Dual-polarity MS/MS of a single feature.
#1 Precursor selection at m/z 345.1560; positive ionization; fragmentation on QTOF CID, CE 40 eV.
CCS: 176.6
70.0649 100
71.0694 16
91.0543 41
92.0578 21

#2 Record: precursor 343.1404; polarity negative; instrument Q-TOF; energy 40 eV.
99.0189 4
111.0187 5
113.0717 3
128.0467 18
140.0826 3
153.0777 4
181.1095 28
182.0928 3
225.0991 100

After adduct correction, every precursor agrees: 344.1487 from 345.1560 as [M+H]+, 344.1477 from 343.1404 as [M-H]-.
FORMULA	C17H20N4O4
FRAGMENTS	from the [M+H]+ precursor, 91.0543 C7H7+; 70.0649 C4H8N+
NAME	N-[2-(5-oxo-2,5-dihydro-1,2,4-oxadiazol-3-yl)ethyl]-1-(2-phenylacetyl)pyrrolidine-2-carboxamide
SMILES	O=C(NCCc1nc(=O)o[nH]1)C1CCCN1C(=O)Cc1ccccc1
